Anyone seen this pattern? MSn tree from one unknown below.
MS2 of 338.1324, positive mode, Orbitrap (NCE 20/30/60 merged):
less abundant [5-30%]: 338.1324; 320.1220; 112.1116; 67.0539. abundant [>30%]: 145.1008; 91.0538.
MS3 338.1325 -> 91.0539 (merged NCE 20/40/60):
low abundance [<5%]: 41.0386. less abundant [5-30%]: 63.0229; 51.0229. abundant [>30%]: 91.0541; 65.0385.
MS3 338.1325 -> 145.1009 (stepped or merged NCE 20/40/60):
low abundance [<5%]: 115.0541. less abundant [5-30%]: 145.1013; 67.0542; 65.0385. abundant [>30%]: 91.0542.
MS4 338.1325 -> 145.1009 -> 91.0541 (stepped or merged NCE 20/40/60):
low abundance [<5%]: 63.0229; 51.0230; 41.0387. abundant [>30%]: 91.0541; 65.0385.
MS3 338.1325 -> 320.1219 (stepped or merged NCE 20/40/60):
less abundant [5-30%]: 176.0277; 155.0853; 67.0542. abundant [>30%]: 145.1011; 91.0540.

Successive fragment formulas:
C19H20N3OS+ -(C12H13N3OS)-> C7H7+
C19H20N3OS+ -(C8H7N3OS)-> C11H13+ -(C4H6)-> C7H7+
C19H20N3OS+ -(H2O)-> C19H18N3S+
Give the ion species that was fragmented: [M+H]+. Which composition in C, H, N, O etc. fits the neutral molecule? C19H19N3OS. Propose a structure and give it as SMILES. c12nsnc1ccc(C)c2NC(=O)C1(c2ccccc2)CCCC1.
